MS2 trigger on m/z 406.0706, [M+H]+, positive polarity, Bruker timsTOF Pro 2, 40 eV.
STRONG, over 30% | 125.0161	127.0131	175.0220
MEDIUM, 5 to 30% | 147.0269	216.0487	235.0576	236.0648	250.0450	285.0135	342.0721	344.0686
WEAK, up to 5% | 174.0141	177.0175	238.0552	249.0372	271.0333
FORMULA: C20H20ClNO2S2
SMILES: CCN(Cc1cccc(Cl)c1)C(=O)c1sc2ccccc2c1CS(C)=O
NAME: N-[(3-chlorophenyl)methyl]-N-ethyl-3-(methanesulfinylmethyl)-1-benzothiophene-2-carboxamide
